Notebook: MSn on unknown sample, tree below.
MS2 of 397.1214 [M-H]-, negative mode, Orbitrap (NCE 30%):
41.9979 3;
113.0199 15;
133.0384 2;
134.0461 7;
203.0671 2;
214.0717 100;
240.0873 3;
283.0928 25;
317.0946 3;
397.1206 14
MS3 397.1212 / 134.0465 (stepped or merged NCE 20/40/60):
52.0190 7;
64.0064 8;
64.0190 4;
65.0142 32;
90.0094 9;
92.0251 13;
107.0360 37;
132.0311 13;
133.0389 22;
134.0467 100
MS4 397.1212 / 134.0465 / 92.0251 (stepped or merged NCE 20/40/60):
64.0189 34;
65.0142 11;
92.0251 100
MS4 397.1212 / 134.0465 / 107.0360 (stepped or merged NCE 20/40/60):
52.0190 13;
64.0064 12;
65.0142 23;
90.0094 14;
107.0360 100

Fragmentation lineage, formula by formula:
C19H15F2N6O2-, minus C14H11F2NO2 gives C5H4N5-, minus CH2N2 gives C4H2N3-
C19H15F2N6O2-, minus C14H11F2NO2 gives C5H4N5-, minus CHN gives C4H3N4-
1. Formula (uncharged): C19H16F2N6O2
2. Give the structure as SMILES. O=C(NCCn1ncc2c(NCc3ccco3)ncnc21)c1ccc(F)cc1F
3. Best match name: 2,4-difluoro-N-(2-(4-((furan-2-ylmethyl)amino)-1H-pyrazolo(3,4-d)pyrimidin-1-yl)ethyl)benzamide
